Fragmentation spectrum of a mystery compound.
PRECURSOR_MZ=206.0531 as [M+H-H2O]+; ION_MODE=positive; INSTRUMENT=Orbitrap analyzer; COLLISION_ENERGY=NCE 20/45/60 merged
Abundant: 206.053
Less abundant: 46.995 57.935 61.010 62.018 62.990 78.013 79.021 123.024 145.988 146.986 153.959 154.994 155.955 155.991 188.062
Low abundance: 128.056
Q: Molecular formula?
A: C10H7F2N3O
Q: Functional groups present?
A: amide, benzene ring, pyrazole, aryl fluoride
Q: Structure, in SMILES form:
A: Fc1cccc(F)c1C(=O)Nc1ccn[nH]1
Q: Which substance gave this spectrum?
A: CRAC intermediate 1
